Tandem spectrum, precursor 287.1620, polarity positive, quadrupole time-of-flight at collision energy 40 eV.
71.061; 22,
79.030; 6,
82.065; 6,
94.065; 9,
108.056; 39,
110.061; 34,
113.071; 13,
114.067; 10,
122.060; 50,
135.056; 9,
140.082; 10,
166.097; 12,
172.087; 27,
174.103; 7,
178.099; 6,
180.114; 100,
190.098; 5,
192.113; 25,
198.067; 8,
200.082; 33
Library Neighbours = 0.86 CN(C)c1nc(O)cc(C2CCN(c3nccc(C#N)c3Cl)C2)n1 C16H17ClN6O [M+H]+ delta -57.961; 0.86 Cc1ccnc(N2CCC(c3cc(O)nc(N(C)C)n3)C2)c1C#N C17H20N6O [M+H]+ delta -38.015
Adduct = [M+H]+
Formula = C14H18N6O
Fragments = 180.114 C9H14N3O+, 172.087 C10H10N3+, 108.056 C5H6N3+
Smiles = CN(C)c1nc(O)cc(C2CCN(c3cnccn3)C2)n1
